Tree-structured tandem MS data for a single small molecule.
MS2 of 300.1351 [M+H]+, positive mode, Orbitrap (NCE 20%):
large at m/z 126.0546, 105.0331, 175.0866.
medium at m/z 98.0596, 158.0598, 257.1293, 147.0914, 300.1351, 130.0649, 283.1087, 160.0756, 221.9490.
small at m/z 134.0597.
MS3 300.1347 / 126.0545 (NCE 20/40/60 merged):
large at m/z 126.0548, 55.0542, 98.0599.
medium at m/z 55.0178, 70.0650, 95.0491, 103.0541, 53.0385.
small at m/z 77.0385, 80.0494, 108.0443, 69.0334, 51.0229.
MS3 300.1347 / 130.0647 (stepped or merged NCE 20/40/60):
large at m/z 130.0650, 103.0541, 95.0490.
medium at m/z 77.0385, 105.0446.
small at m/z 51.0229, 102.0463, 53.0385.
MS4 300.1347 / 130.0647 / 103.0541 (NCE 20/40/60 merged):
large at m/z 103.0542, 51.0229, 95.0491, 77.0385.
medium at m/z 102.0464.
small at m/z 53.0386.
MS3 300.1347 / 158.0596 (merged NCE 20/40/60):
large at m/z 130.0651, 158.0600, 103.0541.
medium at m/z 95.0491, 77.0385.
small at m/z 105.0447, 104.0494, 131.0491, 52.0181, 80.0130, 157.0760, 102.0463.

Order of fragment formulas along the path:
C16H18N3O3+, minus C10H10N2O gives C6H8NO2+
C16H18N3O3+, minus C7H10N2O3 gives C9H8N+, minus CHN gives C8H7+
C16H18N3O3+, minus C6H10N2O2 gives C10H8NO+
Formula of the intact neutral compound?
C16H17N3O3
Annotated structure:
C1(C(=O)Nc2c(C)noc2-c2ccccc2)CCNC(=O)C1
